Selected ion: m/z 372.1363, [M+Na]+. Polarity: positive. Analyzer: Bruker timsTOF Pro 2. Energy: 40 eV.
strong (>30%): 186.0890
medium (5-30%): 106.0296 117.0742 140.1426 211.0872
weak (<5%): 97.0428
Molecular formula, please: C17H23N3O3S. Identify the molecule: N-(3-tert-butyl-2-hydroxyphenyl)-1-cyclobutyl-1H-pyrazole-4-sulfonamide. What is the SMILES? CC(C)(C)c1cccc(NS(=O)(=O)c2cnn(C3CCC3)c2)c1O.
